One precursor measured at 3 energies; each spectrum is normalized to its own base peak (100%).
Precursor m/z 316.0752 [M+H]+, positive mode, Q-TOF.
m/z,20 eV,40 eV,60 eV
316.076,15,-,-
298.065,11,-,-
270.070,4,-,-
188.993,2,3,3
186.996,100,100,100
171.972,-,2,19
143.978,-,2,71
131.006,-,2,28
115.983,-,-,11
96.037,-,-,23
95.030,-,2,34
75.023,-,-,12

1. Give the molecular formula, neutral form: C14H15ClFNO4
2. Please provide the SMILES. COc1cc(F)c(C(=O)N2CCCC(C(=O)O)C2)c(Cl)c1
